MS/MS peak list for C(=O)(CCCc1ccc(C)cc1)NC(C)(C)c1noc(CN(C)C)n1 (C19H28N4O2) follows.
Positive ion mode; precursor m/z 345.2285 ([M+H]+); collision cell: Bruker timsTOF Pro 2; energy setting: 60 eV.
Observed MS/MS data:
77.0399 148 C6H5+
79.0560 43 C6H7+
91.0560 47 C7H7+
103.0548 114 C8H7+
104.0631 45 C8H8+
105.0708 999 C8H9+
119.0857 154 C9H11+
128.0630 154 C10H8+
128.0724 70
133.0285 60
143.0868 179 C11H11+
143.0905 38
162.0110 34
163.0622 53
183.0281 45
